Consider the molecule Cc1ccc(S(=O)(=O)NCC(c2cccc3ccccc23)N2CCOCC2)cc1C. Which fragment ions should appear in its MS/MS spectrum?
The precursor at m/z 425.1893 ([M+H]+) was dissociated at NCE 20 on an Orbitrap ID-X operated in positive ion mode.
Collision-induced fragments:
intense [over 30%] at m/z 153.0698 [C12H9+].
moderate [5 to 30%] at m/z 88.0755 [C4H10NO+] / 186.0583 [C8H12NO2S+] / 425.1891 [C24H29N2O3S+].
faint [up to 5%] at m/z 169.0319 [C8H9O2S+] / 169.0886 / 338.1209 [C20H20NO2S+].
